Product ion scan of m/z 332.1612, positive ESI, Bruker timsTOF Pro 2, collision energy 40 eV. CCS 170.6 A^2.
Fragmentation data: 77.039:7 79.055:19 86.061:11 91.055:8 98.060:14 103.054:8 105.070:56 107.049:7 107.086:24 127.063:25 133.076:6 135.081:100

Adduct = [M+H]+
Neutral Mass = 331.1532
Precursor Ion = C17H22N3O4+
Fragments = 135.081 C9H11O+, 127.063 C6H9NO2+, 105.070 C8H9+
Diagnostic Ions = 107.049 = hydroxybenzyl, 91.055 = benzyl/tropylium, 77.039 = phenyl
Formula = C17H21N3O4
Rdbe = 9
Groups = amide, benzene ring, morpholine
Smiles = CCc1ccc(OCC(=O)N2CCOCC2c2nnc(C)o2)cc1
